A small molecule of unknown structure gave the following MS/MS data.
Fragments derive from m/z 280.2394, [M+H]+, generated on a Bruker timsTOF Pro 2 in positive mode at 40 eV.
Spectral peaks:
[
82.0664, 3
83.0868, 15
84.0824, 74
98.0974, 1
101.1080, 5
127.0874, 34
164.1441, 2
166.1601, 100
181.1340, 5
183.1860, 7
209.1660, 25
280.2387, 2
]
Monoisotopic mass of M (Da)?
279.2311
Major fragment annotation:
166.1601 C11H20N+; 127.0874 C6H11N2O+; 84.0824 C5H10N+
What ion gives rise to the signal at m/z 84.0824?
C5H10N+
Fingerprint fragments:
84.0824 = tetrahydropyridinium (piperidine type)
Composition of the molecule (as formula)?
C16H29N3O
Which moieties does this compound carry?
tertiary amine; urea; piperidine
Give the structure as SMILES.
O=C(NCC1CC1)NC1CCN(C2CCCCC2)CC1
